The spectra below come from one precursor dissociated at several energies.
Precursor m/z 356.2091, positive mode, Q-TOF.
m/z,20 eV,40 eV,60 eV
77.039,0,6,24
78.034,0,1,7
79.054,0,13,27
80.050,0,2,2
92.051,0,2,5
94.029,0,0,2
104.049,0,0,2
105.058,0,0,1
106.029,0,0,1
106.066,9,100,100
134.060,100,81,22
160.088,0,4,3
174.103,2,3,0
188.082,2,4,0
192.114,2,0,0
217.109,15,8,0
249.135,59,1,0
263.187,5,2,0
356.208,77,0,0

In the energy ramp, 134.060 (C8H8NO+) starts as the base peak and 106.066 (C7H8N+) ends as it.
Ion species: [M+H]+
What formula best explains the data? C19H25N5O2
Structure, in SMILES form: COCc1n[nH]c(C2CN(C(=O)c3cccn3C3CC3)CC2C2CC2)n1
